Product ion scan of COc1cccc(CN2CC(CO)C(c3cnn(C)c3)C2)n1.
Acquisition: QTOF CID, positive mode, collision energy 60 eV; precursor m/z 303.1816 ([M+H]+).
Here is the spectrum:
TALL [>30%] at m/z 77.0395, 79.0426, 94.0657, 95.0609, 107.0372, 122.0606.
MEDIUM [5-30%] at m/z 92.0501, 123.0680.
